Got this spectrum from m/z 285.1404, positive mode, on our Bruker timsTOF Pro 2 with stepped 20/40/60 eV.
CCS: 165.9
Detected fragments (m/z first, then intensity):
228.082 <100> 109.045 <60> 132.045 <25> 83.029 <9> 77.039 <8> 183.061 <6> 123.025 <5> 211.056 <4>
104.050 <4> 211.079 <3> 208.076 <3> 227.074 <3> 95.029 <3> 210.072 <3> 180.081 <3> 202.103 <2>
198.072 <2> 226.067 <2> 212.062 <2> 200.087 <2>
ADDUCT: [M+H]+
NEUTRAL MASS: 284.1325
PRECURSOR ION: C17H18FN2O+
FRAGMENTS: 228.082 C14H11FNO+, 183.061 C13H8F+, 132.045 C8H6NO+, 109.045 C7H6F+, 77.039 C6H5+
DIAGNOSTIC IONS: 109.045 = fluorobenzyl, 77.039 = phenyl
FORMULA: C17H17FN2O
RDBE: 10
GROUPS: amide; aniline nitrogen; benzene ring; aryl fluoride
SMILES: O=C(NC1CC1)c1ccccc1NCc1cccc(F)c1
